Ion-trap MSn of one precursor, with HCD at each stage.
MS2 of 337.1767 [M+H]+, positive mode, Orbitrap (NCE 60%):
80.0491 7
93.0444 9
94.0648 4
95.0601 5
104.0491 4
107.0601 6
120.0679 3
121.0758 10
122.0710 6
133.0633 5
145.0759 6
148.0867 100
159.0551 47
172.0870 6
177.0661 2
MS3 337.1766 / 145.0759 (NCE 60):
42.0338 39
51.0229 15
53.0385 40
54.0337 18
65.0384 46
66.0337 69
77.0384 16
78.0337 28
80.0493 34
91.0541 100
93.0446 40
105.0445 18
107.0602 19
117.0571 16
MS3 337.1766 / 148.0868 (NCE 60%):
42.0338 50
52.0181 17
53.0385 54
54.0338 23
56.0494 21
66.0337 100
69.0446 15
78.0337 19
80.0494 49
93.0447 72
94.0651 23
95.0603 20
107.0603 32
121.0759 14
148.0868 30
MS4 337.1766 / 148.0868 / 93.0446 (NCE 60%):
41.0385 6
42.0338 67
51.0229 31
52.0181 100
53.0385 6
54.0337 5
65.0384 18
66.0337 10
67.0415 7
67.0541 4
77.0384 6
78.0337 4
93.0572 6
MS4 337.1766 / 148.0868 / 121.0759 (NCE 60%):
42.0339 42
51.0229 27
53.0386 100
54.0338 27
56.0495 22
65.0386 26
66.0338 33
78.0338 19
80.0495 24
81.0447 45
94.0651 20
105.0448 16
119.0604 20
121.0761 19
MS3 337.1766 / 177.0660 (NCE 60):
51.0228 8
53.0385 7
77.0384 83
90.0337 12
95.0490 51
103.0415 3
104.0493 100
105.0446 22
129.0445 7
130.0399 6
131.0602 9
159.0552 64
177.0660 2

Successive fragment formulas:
C18H21N6O+, minus C10H11N3O gives C8H10N3+, minus C3H5N gives C5H5N2+
C18H21N6O+, minus C10H11N3O gives C8H10N3+, minus CHN gives C7H9N2+
Q: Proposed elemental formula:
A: C18H20N6O
Q: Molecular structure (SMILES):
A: Cc1ccc(N2CC(N(C)C(=O)c3nn(C)c4ccccc34)C2)nn1
Q: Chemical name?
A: N,1-dimethyl-N-[1-(6-methylpyridazin-3-yl)azetidin-3-yl]-1H-indazole-3-carboxamide
